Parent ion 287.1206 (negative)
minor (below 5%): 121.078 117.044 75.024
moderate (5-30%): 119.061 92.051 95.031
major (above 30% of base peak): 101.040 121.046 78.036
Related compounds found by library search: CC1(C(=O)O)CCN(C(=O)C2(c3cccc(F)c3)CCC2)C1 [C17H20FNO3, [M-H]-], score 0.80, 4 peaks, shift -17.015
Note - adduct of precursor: [M-H]-
Enter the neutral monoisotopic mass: 288.1274
Which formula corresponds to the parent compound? C16H17FN2O2
Total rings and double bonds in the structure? 9
So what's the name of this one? 2-({[2-(4-fluorophenyl)ethyl](methyl)amino}methyl)pyridine-3-carboxylic acid
Structure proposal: CN(CCc1ccc(F)cc1)Cc1ncccc1C(=O)O
MS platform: Bruker timsTOF Pro 2
Which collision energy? 40 eV
CCS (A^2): 166.4
